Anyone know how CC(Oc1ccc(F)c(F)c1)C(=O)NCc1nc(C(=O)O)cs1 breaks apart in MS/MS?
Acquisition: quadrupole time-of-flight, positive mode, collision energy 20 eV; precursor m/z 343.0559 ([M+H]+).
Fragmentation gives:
**>30%** 157.0464 [C8H7F2O+]; 159.0228; 167.0280; 185.0384 [C7H9N2O2S+]; 297.0505 [C13H11F2N2O2S+]; 325.0456 [C14H11F2N2O3S+]; 343.0562 [C14H13F2N2O4S+]
**5-30%** 141.0120 [C5H5N2OS+]; 141.0482 [C6H9N2S+]; 141.9961 [C5H4NO2S+]; 213.0335; 214.0407 [C8H10N2O3S+]; 254.0087; 279.0403 [C13H9F2N2OS+]; 280.0245 [C13H8F2NO2S+]
**<5%** 158.0149
Collision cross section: 173.7
